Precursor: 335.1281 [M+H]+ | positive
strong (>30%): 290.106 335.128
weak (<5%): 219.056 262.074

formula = C16H19ClN4O2
precursor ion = C16H20ClN4O2+
smiles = N#Cc1ccc(N2CCN(C3(C(N)=O)CCOC3)CC2)cc1Cl
instrument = Bruker timsTOF Pro 2
collision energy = 20 eV
